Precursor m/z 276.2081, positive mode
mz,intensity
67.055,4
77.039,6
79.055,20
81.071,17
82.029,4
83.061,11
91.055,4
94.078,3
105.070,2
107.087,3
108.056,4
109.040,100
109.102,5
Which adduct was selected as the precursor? [M+H]+. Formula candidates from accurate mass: C13H26FN3O2 (-0.3 ppm), C15H30ClNO (-2.8 ppm), C16H25N3O (+3.9 ppm), C13H29N3OS (-8.4 ppm); 6 CHNOPSFCl formulas within 10 ppm. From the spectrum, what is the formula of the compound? C16H25N3O. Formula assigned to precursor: C16H26N3O+. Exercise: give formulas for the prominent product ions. 109.102 C8H13+, 109.040 C5H5N2O+, 108.056 C5H6N3+, 91.055 C7H7+, 83.061 C4H7N2+, 81.071 C6H9+, 79.055 C6H7+, 77.039 C6H5+. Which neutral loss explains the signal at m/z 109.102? C8H13N3O. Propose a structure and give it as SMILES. n1(C(C)C)ncc(C(=O)NCC23CCC(CC2)C3)c1C. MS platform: Bruker timsTOF Pro 2. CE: 60 eV. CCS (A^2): 173.0.
